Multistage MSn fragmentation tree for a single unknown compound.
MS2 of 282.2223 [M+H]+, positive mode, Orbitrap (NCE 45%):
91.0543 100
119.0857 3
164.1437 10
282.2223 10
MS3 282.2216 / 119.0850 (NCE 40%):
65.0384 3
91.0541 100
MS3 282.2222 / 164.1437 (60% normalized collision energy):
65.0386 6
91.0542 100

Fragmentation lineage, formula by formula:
C20H28N+, minus C11H17N gives C9H11+
C20H28N+, minus C9H10 gives C11H18N+
- Chemical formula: C20H27N
- Class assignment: Benzene and substituted derivatives / Phenylpropylamines
- What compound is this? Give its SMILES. CCN(CCCc1ccccc1)CCCc1ccccc1
- What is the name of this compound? Alverine
